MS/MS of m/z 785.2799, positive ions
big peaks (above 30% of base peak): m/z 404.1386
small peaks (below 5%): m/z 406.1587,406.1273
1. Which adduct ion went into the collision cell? [2M+Na]+
2. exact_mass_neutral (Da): 381.1471
3. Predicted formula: C16H23N5O4S
4. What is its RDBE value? 8
5. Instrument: Bruker timsTOF Pro 2
6. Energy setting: 20 eV
7. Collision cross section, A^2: 268.4
